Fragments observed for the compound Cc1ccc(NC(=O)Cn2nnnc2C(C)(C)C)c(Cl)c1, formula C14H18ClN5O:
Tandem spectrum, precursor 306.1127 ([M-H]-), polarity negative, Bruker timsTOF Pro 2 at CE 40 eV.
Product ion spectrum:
97.078  12
99.081  11
125.082  100 [C5H9N4-]
139.099  4 [C6H11N4-]
204.056  3
CCS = 178.8
